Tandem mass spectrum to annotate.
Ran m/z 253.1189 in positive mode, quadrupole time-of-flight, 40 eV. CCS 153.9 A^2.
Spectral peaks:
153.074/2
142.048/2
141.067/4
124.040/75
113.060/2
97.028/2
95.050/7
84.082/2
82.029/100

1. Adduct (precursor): [M+H]+
2. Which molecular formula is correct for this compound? C12H16N2O4
3. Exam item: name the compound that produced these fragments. 2-[(3,5-dimethyl-1,2-oxazol-4-yl)formamido]-4-methylpent-4-enoic acid
4. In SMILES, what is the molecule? c1(C)noc(C)c1C(=O)NC(CC(=C)C)C(=O)O
